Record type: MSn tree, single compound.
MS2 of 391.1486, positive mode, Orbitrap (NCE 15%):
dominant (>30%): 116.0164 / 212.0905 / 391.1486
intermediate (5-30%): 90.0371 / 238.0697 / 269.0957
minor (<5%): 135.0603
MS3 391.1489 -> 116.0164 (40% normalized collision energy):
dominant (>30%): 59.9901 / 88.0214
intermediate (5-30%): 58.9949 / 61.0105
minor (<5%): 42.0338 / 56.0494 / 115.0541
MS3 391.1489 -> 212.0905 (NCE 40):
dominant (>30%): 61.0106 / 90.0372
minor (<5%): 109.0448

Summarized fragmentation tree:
C20H24FN2O3S+ -(C16H18FNO2)-> C4H6NOS+
C20H24FN2O3S+ -(C9H9NO3)-> C11H15FNS+
Adduct	[M+H]+
Formula	C20H23FN2O3S
Smiles	COc1ccc(NC(=O)N2CCSC(c3ccccc3F)CC2)cc1OC
Name	N-(3,4-dimethoxyphenyl)-7-(2-fluorophenyl)-1,4-thiazepane-4-carboxamide
